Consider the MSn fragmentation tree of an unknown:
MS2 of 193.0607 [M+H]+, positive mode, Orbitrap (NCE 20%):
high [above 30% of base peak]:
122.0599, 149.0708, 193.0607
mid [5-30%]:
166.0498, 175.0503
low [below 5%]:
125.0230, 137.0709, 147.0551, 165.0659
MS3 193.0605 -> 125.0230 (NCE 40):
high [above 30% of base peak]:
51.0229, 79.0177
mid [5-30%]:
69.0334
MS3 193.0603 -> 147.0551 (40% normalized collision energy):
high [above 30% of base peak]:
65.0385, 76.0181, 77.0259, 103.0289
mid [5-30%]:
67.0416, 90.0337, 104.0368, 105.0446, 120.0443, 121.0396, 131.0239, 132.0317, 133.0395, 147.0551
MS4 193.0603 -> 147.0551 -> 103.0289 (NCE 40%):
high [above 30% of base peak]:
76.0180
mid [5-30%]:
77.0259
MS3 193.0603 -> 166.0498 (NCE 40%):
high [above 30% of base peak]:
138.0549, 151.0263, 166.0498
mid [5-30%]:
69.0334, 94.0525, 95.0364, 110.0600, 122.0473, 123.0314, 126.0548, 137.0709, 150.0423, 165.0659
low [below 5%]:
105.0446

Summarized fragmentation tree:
C9H9N2O3+ -(CH2O2)-> C8H7N2O+ -(C2H4O)-> C6H3N2+
C9H9N2O3+ -(CHN)-> C8H8NO3+
Molecular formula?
C9H8N2O3
What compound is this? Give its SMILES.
COc1ccc2c(C(=O)O)cnn2c1
